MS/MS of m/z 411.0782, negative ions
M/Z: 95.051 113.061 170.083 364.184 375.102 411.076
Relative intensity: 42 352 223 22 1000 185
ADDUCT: [M+Cl]-
FORMULA: C18H20N2O5S
FRAGMENTS: 375.102 C18H19N2O5S-; 170.083 C8H12NO3-; 113.061 C6H9O2-; 95.051 C6H7O-
GROUPS: amide, alcohol, benzene ring, thiazole
SMILES: O=C(NCC1(CO)CCOCC1)c1cnc(-c2ccc3c(c2)OCO3)s1
NAME: 2-(1,3-dioxaindan-5-yl)-N-{[4-(hydroxymethyl)oxan-4-yl]methyl}-1,3-thiazole-5-carboxamide
INSTRUMENT: Bruker timsTOF Pro 2
COLLISION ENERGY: 20/40/60 eV combined
CCS: 279.4
